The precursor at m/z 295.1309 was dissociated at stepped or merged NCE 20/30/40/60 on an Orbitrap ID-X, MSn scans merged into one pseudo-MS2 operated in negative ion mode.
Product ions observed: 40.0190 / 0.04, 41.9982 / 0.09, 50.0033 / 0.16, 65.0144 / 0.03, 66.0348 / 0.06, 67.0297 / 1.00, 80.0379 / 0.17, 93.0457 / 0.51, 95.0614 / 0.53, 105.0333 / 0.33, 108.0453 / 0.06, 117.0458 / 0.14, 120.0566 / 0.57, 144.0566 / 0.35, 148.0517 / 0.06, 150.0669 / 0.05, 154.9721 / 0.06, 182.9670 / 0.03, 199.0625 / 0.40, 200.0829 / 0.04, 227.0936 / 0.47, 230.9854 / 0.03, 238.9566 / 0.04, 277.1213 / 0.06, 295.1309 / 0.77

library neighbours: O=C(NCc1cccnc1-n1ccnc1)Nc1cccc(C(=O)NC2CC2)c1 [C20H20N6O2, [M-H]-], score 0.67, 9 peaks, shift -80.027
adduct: [M-H]-
neutral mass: 296.1386
candidate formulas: C15H24N2S2 (+0.3 ppm), C7H17F5N6O (-0.8 ppm), C15H16N6O (-1.3 ppm), C13H25ClO5 (-3.0 ppm), C12H22F2N2O2S (+4.0 ppm); 15 CHNOPSFCl formulas within 5 ppm
formula: C15H16N6O
fragments: 227.0936 C12H11N4O-, 120.0566 C6H6N3-, 95.0614 C5H7N2-, 93.0457 C5H5N2-, 67.0297 C3H3N2-
smiles: CCc1cc(C(=O)NCc2cccnc2-n2ccnc2)n[nH]1
